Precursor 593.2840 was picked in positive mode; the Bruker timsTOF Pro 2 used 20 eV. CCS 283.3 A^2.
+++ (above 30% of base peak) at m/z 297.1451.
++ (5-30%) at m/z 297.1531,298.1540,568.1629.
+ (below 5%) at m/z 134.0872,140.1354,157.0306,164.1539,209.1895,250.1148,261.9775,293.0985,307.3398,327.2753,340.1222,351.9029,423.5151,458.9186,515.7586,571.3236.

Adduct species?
[2M+H]+
From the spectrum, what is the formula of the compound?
C15H16N6O
Assigned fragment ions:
297.1451 C15H17N6O+
RDBE:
11
